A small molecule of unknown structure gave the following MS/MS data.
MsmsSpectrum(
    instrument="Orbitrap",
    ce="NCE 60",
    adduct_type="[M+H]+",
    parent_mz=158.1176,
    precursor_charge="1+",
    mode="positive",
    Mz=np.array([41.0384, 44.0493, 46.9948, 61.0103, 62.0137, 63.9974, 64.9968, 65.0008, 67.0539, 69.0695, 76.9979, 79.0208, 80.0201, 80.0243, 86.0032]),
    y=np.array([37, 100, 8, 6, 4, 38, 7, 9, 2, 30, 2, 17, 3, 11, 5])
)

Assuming [M+H]+, what neutral mass results? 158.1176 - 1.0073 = 157.1103 Da.
Unambiguously C8H15NO2: the only formula within 5 ppm (+0.3 ppm, RDBE 2).
Candidate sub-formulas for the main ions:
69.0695 C5H9+, loss of C3H7NO2
44.0493 C2H6N+, loss of C6H10O2
41.0384 C3H5+, loss of C5H11NO2
Solution: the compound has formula C8H15NO2 and SMILES CC(NC1CCCC1)C(=O)O.
Mirror-image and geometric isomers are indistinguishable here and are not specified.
